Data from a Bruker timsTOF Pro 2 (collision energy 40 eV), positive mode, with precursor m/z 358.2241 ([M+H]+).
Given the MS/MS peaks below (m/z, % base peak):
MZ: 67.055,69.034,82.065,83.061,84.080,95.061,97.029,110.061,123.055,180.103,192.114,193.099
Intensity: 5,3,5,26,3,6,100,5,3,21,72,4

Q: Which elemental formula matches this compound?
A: C19H27N5O2
Q: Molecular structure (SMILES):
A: Cc1ccn(C2CCN(C(=O)C3CCOC3c3cnn(C)c3C)CC2)n1
